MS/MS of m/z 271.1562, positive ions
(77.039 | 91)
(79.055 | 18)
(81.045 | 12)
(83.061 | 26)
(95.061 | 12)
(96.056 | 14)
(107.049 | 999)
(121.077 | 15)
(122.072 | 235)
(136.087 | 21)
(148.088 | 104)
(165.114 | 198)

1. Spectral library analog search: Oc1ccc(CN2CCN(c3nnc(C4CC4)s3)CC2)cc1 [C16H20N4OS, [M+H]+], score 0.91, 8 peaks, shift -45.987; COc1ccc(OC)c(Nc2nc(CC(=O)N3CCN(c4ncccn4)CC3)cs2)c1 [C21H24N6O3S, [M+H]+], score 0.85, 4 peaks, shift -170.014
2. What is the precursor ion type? [M+H]+
3. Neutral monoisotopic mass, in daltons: 270.1481
4. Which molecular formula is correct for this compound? C15H18N4O
5. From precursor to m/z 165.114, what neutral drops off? C7H6O
6. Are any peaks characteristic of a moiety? 107.049 = hydroxybenzyl, 77.039 = phenyl
7. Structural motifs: phenol; tertiary amine; benzene ring; piperazine
8. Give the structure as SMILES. Oc1ccc(CN2CCN(c3cccnn3)CC2)cc1
9. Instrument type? Bruker timsTOF Pro 2
10. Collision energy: 40 eV
11. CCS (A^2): 164.3
